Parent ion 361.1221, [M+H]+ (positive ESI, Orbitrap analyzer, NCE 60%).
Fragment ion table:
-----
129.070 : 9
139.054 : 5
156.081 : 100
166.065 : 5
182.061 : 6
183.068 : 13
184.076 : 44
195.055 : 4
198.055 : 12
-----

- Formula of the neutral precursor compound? C18H20N2O4S
- Give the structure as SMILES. COc1cc2c(cc1NS(=O)(=O)N1CCCCC1)oc1ccccc12
